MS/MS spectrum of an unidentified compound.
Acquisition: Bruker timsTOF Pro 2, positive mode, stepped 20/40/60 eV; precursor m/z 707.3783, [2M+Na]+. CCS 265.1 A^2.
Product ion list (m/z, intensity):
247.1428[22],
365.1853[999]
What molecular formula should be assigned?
C20H26N2O3
Unsaturation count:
9
What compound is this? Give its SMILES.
O=C(NC1COc2ccccc21)C1CCCCC1C(=O)N1CCCC1
